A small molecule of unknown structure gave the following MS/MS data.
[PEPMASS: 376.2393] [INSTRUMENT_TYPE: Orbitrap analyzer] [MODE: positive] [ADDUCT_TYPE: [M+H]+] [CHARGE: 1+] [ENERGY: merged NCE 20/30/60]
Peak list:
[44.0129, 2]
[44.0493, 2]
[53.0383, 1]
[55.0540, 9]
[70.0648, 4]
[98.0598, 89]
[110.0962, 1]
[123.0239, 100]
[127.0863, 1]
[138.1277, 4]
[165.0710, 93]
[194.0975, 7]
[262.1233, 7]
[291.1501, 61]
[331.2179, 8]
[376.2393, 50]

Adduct [M+H]+ -> M = 376.2393 - 1.0073 = 375.2320 Da
Within 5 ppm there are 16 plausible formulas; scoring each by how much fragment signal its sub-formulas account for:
C21H30FN3O2 -0.5 ppm, 100%
C16H31ClFN7 +1.8 ppm, 74%
C14H27F2N9O +3.6 ppm, 84%
C21H30FN3O2 is favoured by the fragmentation data (-0.5 ppm; RDBE 8).
Which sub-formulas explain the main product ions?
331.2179 C20H28FN2O+, loss of formamide (or NH3 + CO) (CH3NO)
291.1501 C16H20FN2O2+, loss of piperidine (C5H11N)
262.1233 C15H17FNO2+, loss of C6H14N2
165.0710 C10H10FO+, loss of C11H21N3O
123.0239 C7H4FO+, loss of C14H27N3O
98.0598 C5H8NO+, loss of C16H23FN2O
55.0540 C4H7+, loss of C17H24FN3O2
Suggested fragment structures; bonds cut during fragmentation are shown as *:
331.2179 *C1(N2CCCCC2)CCN(CCCC(=O)c2ccc(F)cc2)CC1
291.1501 *C1(C(N)=O)CCN(CCCC(=O)c2ccc(F)cc2)CC1
165.0710 *CCCC(=O)c1ccc(F)cc1
123.0239 *C(=O)c1ccc(F)cc1
Can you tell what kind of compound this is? Carbonyl compounds
Compound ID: Pipamperone; molecular formula C21H30FN3O2; SMILES NC(=O)C1(N2CCCCC2)CCN(CCCC(=O)c2ccc(F)cc2)CC1
